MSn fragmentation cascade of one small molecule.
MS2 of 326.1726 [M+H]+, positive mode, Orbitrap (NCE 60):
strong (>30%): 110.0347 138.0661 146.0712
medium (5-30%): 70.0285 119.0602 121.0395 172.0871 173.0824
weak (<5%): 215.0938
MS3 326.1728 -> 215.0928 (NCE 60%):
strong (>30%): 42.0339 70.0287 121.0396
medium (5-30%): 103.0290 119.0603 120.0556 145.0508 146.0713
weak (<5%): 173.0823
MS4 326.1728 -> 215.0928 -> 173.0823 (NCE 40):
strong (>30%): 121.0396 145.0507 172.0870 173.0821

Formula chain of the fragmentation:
C16H20N7O+ -(C5H9N3)-> C11H11N4O+ -(C2H2O)-> C9H9N4+
{"formula": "C16H19N7O", "smiles": "c1(N2CCN(C(=O)Nc3cnn(CC)c3)CC2)ccc(C#N)cn1"}
